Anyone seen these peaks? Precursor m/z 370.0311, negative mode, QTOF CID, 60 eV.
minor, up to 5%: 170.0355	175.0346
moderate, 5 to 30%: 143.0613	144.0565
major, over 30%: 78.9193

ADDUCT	[M-H]-
FORMULA	C16H14BrN5O
FRAGMENTS	144.0565 C8H6N3-; 143.0613 C9H7N2-; 78.9193 Br-
DIAGNOSTIC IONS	78.9193 = bromide
SMILES	CC(NC(=O)c1cncc(Br)c1)c1ccc(-n2cncn2)cc1
